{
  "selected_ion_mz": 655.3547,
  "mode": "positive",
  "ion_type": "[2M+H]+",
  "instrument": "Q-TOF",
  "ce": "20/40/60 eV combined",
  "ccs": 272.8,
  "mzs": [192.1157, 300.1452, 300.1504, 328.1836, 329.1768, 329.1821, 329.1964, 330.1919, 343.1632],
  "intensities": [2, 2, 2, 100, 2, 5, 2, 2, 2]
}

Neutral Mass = 327.1747
Formula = C19H22FN3O
Smiles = c1cccc(CN(C(=O)C2CCc3cncn3C2)C2CCC2)c1F
